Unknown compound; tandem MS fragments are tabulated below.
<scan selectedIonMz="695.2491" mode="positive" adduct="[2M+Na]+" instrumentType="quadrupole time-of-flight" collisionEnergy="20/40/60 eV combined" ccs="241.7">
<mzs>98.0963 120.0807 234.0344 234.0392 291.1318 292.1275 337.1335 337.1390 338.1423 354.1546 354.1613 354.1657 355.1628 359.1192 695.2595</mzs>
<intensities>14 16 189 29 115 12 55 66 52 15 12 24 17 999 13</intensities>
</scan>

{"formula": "C14H19F3N2O4", "smiles": "O=C(NC1(C(=O)O)CCCCC1)C1CC(=O)N(CC(F)(F)F)C1"}
